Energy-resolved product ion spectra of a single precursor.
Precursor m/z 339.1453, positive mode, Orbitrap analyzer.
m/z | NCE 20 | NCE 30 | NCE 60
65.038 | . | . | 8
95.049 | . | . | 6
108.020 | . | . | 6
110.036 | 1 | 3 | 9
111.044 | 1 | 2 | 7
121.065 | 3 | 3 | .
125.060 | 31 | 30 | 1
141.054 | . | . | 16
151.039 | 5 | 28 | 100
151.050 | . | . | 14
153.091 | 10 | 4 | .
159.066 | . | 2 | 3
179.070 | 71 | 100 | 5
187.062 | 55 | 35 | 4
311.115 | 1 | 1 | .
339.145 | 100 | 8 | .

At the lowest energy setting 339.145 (C18H19N4O3+) is the base peak; at the highest, 151.039 (C8H7O3+) is.
Anyone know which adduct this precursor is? [M+H]+
Note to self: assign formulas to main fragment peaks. 187.062 C9H7N4O+; 179.070 C10H11O3+; 151.039 C8H7O3+; 125.060 C7H9O2+
Assigned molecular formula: C18H18N4O3
Proposed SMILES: CCOc1ccc(C(=O)Nc2cccc(-c3ncn[nH]3)c2)cc1OC
